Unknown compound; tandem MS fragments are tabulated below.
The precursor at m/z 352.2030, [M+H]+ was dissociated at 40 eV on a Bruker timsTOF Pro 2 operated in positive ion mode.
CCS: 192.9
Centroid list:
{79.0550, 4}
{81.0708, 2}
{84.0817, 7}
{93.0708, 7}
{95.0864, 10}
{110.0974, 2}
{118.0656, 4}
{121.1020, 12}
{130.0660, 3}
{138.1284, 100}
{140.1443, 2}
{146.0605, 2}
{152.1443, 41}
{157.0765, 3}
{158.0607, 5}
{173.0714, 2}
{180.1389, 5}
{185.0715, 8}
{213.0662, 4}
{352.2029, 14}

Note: [M+H]+ assumed; M = 352.2030 - 1.0073 = 351.1957 Da.
Of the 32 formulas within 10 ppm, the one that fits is C21H25N3O2 (+3.0 ppm, RDBE 11).
Proposed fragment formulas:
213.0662 C12H9N2O2+, loss of C9H17N
185.0715 C11H9N2O+, loss of C10H17NO
180.1389 C11H18NO+, loss of C10H8N2O
152.1443 C10H18N+, loss of C11H8N2O2
138.1284 C9H16N+, loss of C12H10N2O2
121.1020 C9H13+, loss of C12H13N3O2
95.0864 C7H11+, loss of C14H15N3O2
93.0708 C7H9+, loss of C14H17N3O2
84.0817 C5H10N+, loss of C16H16N2O2; tetrahydropyridinium (piperidine type)
The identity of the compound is O=C(Cn1cncc(-c2ccccc2)c1=O)N1CCCC2CCCCC21, formula C21H25N3O2.
